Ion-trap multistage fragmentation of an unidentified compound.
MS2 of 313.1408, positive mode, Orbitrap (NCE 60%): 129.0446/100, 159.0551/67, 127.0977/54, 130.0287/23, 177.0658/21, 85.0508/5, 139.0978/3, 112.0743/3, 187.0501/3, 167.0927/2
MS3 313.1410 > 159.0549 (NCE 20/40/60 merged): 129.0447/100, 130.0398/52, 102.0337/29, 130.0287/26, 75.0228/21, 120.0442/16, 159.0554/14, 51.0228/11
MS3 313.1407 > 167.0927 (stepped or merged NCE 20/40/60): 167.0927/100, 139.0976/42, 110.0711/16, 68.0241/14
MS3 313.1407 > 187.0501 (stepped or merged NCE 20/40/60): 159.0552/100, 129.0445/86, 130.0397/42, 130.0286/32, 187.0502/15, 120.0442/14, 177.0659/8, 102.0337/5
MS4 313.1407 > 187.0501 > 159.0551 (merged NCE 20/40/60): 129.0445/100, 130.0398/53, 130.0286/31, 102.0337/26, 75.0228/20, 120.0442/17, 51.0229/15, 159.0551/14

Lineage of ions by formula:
C15H17N6O2+ -(C6H10N4O)-> C9H7N2O+
C15H17N6O2+ -(C8H6N2O)-> C7H11N4O+
C15H17N6O2+ -(C5H10N4)-> C10H7N2O2+ -(CO)-> C9H7N2O+
ADDUCT: [M+H]+
FORMULA: C15H16N6O2
NAME: N-(5-isopropyl-1H-1,2,4-triazol-3-yl)-2-(4-oxo-3(4H)-quinazolinyl)acetamide
SMILES: CC(C)c1nc(NC(=O)Cn2cnc3ccccc3c2=O)n[nH]1
